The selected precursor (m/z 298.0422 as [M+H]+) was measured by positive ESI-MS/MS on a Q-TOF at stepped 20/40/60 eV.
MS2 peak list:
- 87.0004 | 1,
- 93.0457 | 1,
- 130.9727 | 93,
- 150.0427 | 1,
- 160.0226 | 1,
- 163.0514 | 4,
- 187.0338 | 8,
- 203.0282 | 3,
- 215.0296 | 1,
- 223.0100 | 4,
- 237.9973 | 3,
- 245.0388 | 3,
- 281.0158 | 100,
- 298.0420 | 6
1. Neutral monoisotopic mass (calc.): 297.0339
2. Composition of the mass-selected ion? C12H13ClN3O2S+
3. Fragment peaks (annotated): 281.0158 C12H10ClN2O2S+; 223.0100 C10H8ClN2S+; 130.9727 C5H4ClS+
4. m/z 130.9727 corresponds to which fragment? C5H4ClS+
5. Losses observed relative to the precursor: H3N (ammonia) to 281.0158
6. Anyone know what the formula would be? C12H12ClN3O2S
7. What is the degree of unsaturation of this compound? 8
8. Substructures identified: amide; methoxy; aniline nitrogen; pyridine; thiophene; aryl chloride
9. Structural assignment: c1c(NCc2sccc2Cl)cnc(OC)c1C(N)=O
